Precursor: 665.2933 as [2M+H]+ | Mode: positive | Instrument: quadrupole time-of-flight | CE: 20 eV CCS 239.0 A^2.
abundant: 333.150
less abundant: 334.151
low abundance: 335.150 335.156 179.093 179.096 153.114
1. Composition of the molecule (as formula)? C15H20N6OS
2. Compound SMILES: O=C(NCCc1nnc2n1CCC2)NCc1csc(C2CC2)n1
